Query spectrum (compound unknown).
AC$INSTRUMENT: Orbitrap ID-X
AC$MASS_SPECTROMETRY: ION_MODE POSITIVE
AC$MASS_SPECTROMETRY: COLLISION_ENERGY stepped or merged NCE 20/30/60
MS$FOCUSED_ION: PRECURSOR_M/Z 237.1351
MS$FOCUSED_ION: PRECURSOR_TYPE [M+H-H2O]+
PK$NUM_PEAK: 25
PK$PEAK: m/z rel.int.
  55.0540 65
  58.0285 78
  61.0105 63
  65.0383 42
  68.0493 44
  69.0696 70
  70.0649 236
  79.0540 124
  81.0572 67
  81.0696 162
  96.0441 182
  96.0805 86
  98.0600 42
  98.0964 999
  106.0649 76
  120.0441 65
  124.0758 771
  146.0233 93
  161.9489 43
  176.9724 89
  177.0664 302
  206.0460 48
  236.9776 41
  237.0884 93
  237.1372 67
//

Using [M+H-H2O]+, the arithmetic 237.1351 + 17.0033 gives 254.1384 Da for M.
Q: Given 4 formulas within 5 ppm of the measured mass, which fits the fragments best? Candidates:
C11H18N4O3 +2.0 ppm, 91%
C8H19FN4O4 -2.5 ppm, 49%
C9H23N2O4P -4.5 ppm, 49%
Fragment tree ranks C11H18N4O3 first (+2.0 ppm, RDBE 5).
Formulas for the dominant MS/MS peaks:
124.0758 C7H10NO+, loss of C4H7N3O
98.0964 C6H12N+, loss of C5H5N3O2
96.0805 C6H10N+, loss of C5H7N3O2
96.0441 C5H6NO+, loss of C6H11N3O
81.0696 C6H9+, loss of C5H8N4O2
79.0540 C6H7+, loss of C5H10N4O2
70.0649 C4H8N+, loss of C7H9N3O2
Substructures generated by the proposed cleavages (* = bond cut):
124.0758 *C(=O)N1CCCC(*)(C)C1
98.0964 *N1CCCC(*)(C)C1
96.0805 *N1CCCC(*)(C)C1
96.0441 *N1CCCC(*)(O)C1
Structure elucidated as Cc1nc(CNC(=O)N2CCCC(C)(O)C2)no1; its formula is C11H18N4O3.
